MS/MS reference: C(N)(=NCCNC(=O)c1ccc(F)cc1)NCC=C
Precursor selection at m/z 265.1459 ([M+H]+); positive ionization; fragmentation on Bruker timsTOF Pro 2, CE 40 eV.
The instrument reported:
[95.030:16]
[100.088:3]
[123.025:100]
[166.067:54]
Collision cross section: 164.4
